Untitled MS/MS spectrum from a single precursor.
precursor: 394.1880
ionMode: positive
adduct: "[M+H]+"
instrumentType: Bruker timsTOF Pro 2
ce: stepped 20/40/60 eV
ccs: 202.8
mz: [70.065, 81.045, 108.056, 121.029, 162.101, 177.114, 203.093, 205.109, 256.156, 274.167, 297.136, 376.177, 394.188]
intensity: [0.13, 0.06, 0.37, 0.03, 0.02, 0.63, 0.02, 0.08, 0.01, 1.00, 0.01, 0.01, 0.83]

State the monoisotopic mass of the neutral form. 393.1801. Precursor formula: C21H24N5O3+. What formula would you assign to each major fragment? 274.167 C14H20N5O+; 205.109 C10H13N4O+; 177.114 C9H13N4+; 81.045 C4H5N2+; 70.065 C4H8N+. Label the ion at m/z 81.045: C4H5N2+. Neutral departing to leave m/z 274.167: C7H4O2. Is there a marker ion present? 70.065 = pyrrolinium (proline/pyrrolidine immonium). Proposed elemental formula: C21H23N5O3. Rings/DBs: 13. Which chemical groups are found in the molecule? amide, phenol, benzene ring, pyridine, pyrrolidine. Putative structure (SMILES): CC(C)c1nnc2ccc(NC(=O)C3CCCN3C(=O)c3ccccc3O)cn12.
